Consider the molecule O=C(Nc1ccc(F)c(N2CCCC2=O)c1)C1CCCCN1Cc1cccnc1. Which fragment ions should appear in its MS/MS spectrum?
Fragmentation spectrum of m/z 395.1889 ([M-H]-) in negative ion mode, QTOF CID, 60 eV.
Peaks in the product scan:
193.079, 1.000; 173.072, 0.187; 175.068, 0.153; 143.062, 0.150; 95.051, 0.060; 145.076, 0.059; 145.040, 0.052; 97.067, 0.036; 110.041, 0.030; 165.086, 0.030; 117.046, 0.028; 149.052, 0.021
